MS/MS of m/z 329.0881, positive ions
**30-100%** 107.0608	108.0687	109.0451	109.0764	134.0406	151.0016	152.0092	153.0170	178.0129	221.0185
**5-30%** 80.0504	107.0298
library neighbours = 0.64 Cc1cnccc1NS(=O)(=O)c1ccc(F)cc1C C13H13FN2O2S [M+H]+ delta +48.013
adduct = [M+H]+
formula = C16H13FN4OS
fragments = 221.0185 C10H6FN2OS+, 109.0764 C6H9N2+, 109.0451 C7H6F+, 108.0687 C6H8N2+, 107.0608 C6H7N2+
groups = amide, benzene ring, thiazole, pyrimidine, aryl fluoride
smiles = Cc1cc(C(=O)Nc2nc(-c3cccc(F)c3)cs2)nc(C)n1
instrument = Bruker timsTOF Pro 2
collision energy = 60 eV
ccs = 184.2
